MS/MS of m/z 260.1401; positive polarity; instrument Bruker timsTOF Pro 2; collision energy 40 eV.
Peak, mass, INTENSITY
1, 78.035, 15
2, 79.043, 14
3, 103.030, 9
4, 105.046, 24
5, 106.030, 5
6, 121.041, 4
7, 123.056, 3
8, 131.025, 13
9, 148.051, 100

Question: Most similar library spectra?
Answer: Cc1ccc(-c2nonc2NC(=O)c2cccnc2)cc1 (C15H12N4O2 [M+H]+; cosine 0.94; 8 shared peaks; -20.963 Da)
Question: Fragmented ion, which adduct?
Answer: [M+H]+
Question: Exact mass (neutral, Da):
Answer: 259.1321
Question: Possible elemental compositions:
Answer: C6H19ClFN7O (+1.8 ppm), C14H17N3O2 (+2.9 ppm), C9H18ClN7 (+6.2 ppm), C9H17F4N3O (+7.9 ppm); 12 CHNOPSFCl formulas within 10 ppm
Question: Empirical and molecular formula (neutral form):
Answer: C14H17N3O2
Question: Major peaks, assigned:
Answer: 148.051 C7H6N3O+, 131.025 C7H3N2O+, 121.041 C6H5N2O+, 106.030 C6H4NO+, 105.046 C6H5N2+, 103.030 C6H3N2+, 79.043 C5H5N+, 78.035 C5H4N+
Question: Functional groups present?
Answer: pyridine
Question: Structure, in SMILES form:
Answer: CC1(C)CC(c2noc(-c3cccnc3)n2)CCO1
